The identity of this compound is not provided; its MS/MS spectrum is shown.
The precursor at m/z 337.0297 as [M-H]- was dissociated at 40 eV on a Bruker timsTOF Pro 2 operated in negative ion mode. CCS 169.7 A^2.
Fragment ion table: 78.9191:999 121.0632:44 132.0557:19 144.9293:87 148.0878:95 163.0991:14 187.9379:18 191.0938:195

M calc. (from [M-H]-): 337.0297 + 1.0073 = 338.0370 Da
The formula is C13H15BrN4O2 (-2.5 ppm, RDBE 8).
Going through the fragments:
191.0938 C9H11N4O-, loss of C4H3BrO
148.0878 C8H10N3-, loss of C5H4BrNO2
144.9293 C4H2BrO-, loss of C9H12N4O
78.9191 Br-, loss of C13H14N4O2; bromide
Fragments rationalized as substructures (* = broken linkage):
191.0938 *C(=O)N1CCCCC1c1n[nH]c(C)n1
148.0878 *CCCCC(*)c1n[nH]c(C)n1
144.9293 *c1ccoc1Br
The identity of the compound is Cc1nc(C2CCCCN2C(=O)c2ccoc2Br)n[nH]1, formula C13H15BrN4O2.
